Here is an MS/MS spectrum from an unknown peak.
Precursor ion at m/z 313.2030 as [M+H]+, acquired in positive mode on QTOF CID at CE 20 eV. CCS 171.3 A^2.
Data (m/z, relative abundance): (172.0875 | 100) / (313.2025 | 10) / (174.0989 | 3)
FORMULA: C18H24N4O
GROUPS: tertiary amine, pyridine, pyrazole
SMILES: Cn1cc(CN2CCOCC3(CCC3)C2)c(-c2cccnc2)n1
